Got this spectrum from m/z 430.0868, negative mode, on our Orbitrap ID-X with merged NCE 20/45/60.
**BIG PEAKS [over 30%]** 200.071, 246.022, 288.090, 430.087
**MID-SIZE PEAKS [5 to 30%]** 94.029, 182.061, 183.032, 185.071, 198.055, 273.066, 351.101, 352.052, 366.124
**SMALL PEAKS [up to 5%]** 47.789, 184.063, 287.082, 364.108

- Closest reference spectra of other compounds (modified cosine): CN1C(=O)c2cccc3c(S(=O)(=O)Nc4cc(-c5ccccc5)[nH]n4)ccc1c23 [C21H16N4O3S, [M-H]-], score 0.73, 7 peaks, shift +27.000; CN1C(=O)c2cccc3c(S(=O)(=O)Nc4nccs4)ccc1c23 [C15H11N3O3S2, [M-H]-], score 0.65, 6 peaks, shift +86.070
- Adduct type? [M-H]-
- Based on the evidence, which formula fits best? C23H17N3O4S
- Write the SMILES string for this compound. CN1C(=O)c2cccc3c(S(=O)(=O)Nc4ccc(Oc5ccncc5)cc4)ccc1c23
